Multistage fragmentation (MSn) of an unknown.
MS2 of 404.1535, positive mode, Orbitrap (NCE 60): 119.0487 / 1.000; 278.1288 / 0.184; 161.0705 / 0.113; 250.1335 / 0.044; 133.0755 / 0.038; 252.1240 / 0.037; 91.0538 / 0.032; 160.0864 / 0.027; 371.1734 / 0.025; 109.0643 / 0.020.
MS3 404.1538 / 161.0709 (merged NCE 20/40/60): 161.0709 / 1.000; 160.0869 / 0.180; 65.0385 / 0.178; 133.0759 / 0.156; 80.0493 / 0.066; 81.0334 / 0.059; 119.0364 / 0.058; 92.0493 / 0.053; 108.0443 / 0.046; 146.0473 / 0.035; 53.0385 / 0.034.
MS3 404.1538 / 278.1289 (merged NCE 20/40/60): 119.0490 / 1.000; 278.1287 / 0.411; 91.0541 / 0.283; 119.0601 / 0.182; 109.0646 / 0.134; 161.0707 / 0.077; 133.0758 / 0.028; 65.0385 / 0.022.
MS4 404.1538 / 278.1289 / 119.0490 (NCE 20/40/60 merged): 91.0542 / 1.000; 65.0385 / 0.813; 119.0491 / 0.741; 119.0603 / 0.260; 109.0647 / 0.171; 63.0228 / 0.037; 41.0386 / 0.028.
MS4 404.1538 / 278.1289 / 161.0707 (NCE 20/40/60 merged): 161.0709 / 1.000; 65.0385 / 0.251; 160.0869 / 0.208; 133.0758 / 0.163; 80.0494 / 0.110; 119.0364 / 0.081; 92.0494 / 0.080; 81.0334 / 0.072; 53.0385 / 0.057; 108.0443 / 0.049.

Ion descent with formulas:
C22H22N5OS+, minus C5H6N2S gives C17H16N3O+, minus C9H9N3 gives C8H7O+
Adduct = [M+H]+
Formula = C22H21N5OS
Smiles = Cc1ccc(C(=O)Nc2ccc3c(c2)nc(CSc2nccc(C)n2)n3C)cc1
